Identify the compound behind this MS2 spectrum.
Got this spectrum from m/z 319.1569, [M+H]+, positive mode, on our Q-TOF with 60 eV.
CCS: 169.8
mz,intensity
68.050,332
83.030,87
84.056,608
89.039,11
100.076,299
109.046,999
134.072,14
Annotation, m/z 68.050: C4H6N+. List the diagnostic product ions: 109.046 = fluorobenzyl. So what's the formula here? C16H19FN4O2. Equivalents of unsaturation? 9. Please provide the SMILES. COC1CC(c2nncn2C)N(C(=O)Cc2ccccc2F)C1.
